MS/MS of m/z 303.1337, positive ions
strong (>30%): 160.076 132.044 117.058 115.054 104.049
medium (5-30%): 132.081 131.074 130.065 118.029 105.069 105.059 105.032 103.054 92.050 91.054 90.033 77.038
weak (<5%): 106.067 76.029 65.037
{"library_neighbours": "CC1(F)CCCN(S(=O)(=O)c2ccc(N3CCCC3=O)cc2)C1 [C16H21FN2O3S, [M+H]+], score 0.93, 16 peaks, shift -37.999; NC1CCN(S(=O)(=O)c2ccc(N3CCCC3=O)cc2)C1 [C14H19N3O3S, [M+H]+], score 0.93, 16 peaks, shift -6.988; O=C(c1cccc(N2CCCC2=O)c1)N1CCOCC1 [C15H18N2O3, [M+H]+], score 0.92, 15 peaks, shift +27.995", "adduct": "[M+H]+", "formula": "C16H18N2O4", "diagnostic_ions": "105.032 = benzoyl, 77.038 = phenyl", "smiles": "O=C(COC(=O)c1cccc(N2CCCC2=O)c1)NC1CC1", "instrument": "Bruker timsTOF Pro 2", "collision_energy": "60 eV", "ccs": "171.3"}
